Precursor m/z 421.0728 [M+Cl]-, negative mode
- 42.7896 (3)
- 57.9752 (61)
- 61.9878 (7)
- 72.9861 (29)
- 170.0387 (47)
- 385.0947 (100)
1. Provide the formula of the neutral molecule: C16H17F3N4O2S
2. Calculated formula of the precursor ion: C16H17ClF3N4O2S-
3. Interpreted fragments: 385.0947 C16H16F3N4O2S-
4. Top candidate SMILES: CC(NC(=O)Nc1nnc(C2CCCO2)s1)c1cccc(C(F)(F)F)c1
5. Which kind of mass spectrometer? Orbitrap ID-X
6. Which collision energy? NCE 15/20/60 merged
